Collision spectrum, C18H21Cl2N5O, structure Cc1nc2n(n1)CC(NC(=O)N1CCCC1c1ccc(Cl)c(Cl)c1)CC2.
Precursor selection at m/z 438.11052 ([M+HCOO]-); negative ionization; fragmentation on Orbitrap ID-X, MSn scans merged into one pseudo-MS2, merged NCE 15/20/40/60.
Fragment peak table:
41.99812; 15 (CNO-)
44.99771; 30
134.07185; 5 (C7H8N3-)
144.96111; 10 (C6H3Cl2-)
177.07759; 8 (C8H9N4O-)
214.01880; 3 (C10H10Cl2N-)
392.10491; 100 (C18H20Cl2N5O-)
